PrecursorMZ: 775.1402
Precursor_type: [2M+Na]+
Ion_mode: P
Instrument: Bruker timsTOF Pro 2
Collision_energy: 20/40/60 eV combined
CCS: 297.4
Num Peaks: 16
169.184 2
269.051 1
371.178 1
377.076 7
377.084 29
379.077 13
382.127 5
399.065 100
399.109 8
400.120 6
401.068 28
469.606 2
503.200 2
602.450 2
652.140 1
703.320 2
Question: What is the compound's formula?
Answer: C17H17ClN4O2S
Question: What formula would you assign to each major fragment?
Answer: 399.065 C17H17ClN4NaO2S+
Question: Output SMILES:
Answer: Cc1nc2nc(SCc3cc(Cl)c4c(c3)OCCO4)nn2c(C)c1C
